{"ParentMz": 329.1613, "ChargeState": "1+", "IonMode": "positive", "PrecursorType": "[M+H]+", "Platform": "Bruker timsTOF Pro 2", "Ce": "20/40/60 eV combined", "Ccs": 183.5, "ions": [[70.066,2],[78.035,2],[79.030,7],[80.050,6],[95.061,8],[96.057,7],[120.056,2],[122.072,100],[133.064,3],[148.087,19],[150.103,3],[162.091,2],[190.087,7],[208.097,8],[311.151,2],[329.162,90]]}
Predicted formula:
C17H20N4O3
Formula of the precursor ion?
C17H21N4O3+
Functional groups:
carboxylic acid, tertiary amine, benzene ring, piperazine, pyrimidine
Structure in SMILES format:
O=C(O)c1cccc(OCCN2CCN(c3ncccn3)CC2)c1
